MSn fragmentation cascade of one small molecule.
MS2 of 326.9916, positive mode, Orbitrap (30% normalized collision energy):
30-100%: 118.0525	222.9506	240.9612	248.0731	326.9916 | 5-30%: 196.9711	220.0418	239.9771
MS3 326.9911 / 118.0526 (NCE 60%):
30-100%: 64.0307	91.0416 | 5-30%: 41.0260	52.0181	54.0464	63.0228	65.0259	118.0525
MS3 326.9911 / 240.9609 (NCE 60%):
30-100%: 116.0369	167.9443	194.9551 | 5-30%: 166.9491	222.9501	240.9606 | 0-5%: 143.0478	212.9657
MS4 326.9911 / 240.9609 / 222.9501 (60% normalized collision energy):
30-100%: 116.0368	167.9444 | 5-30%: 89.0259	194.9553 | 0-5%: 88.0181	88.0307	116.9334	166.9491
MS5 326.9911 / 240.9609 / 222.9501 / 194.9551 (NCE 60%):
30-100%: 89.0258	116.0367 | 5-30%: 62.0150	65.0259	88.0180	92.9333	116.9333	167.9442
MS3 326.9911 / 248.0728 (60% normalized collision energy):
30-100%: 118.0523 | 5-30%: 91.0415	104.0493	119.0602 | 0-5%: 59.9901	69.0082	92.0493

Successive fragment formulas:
C11H12BrN4OS+, minus Br gives C11H12N4OS+
Adduct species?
[M+H]+
Composition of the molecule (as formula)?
C11H11BrN4OS
SMILES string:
CCSc1nc(=O)c(-c2cc(Br)ccc2N)n[nH]1
